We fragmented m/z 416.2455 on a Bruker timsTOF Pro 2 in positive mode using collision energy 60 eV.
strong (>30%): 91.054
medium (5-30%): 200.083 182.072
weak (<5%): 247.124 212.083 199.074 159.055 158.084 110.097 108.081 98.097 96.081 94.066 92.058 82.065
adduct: [M+H]+
formula: C25H29N5O
smiles: Cn1cc(NC(=O)N2CCC3(CCN(Cc4ccccc4)C3)C2)c(-c2ccccc2)n1
name: 7-benzyl-N-(1-methyl-3-phenyl-1H-pyrazol-4-yl)-2,7-diazaspiro[4.4]nonane-2-carboxamide
